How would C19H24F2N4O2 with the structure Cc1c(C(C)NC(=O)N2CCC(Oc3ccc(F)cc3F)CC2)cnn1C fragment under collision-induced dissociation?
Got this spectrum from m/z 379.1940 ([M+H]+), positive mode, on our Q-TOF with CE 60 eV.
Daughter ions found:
70.0293:9[C3H4NO+] 80.0502:5 82.0656:7[C5H8N+] 97.0764:66[C5H9N2+] 113.0200:4[C6H3F2+] 123.0920:100[C7H11N2+] 143.0305:5[C7H5F2O+] 166.0980:14[C8H12N3O+]
Ion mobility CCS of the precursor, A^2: 193.1
